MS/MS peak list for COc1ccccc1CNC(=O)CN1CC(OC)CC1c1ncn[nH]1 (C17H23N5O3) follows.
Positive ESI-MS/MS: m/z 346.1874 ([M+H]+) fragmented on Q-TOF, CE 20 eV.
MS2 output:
```
	121.0656 [129] C8H9O+
	181.1093 [999] C8H13N4O+
	224.1145 [49] C9H14N5O2+
	277.1550 [83] C15H21N2O3+
	346.1880 [736] C17H24N5O3+
```
